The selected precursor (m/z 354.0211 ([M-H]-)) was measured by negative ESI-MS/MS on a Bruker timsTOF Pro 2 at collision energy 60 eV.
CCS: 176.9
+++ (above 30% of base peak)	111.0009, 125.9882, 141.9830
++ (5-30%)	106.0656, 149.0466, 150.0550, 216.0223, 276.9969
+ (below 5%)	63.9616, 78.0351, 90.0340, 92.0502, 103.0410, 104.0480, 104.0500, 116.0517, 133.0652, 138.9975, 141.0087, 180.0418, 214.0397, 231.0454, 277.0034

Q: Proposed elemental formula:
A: C15H14ClNO5S
Q: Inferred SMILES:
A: COc1ccc(Cl)cc1S(=O)(=O)Nc1ccc(CC(=O)O)cc1
